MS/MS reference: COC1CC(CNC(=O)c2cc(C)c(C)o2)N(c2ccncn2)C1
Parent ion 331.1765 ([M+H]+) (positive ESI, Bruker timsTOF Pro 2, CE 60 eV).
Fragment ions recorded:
80.0374;5 C4H4N2+
80.0498;4 C5H6N+
82.0655;7 C5H8N+
108.0559;11 C5H6N3+
110.0479;4
120.0564;55 C6H6N3+
123.0446;100 C7H7O2+
132.0561;5 C7H6N3+
133.0768;6 C8H9N2+
136.0510;6 C6H6N3O+
137.0589;11 C8H9O2+
160.0873;16 C9H10N3+
